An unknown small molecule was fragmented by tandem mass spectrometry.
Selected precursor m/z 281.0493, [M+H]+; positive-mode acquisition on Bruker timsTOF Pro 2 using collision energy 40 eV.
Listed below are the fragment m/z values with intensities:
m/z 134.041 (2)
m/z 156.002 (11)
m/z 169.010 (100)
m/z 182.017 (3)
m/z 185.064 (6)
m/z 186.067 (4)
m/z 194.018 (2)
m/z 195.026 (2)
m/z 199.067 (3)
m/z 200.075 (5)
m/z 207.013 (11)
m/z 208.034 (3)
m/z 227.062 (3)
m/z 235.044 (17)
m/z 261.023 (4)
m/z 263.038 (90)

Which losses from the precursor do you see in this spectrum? H2O (water) to 263.038, CH2O2 (formic acid (or H2O + CO)) to 235.044, C3H6O2 (C3H6O2 (methyl acetate or propionic acid)) to 207.013
Best-fit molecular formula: C13H10ClFN2O2
Predicted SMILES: O=C(O)c1nn(-c2ccc(Cl)cc2F)c2c1CCC2
